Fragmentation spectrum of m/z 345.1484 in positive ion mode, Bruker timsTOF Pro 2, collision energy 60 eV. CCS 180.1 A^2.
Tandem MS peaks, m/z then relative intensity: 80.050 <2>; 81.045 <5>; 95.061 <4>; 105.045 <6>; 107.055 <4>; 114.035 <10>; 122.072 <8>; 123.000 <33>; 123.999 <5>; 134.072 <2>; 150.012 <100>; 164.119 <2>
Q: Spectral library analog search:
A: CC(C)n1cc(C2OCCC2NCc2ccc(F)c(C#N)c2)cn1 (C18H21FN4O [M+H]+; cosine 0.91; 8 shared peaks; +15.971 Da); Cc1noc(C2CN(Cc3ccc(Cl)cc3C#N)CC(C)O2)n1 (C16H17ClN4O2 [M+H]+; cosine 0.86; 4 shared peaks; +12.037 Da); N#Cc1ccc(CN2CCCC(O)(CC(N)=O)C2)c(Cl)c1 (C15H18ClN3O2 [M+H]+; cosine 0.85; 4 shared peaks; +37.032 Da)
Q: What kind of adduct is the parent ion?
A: [M+H]+
Q: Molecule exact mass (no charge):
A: 344.1404
Q: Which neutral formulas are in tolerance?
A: C18H21ClN4O (+2.1 ppm), C10H25ClN6O3S (+4.0 ppm), C13H21FN6O2S (-5.7 ppm), C13H18F6N4 (-7.1 ppm); 70 CHNOPSFCl formulas within 10 ppm
Q: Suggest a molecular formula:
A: C18H21ClN4O
Q: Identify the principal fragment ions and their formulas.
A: 150.012 C8H5ClN+, 123.000 C7H4Cl+, 114.035 C8H4N+, 105.045 C6H5N2+, 95.061 C5H7N2+, 81.045 C4H5N2+
Q: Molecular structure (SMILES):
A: CC(C)n1cc(C2OCCC2NCc2ccc(C#N)cc2Cl)cn1
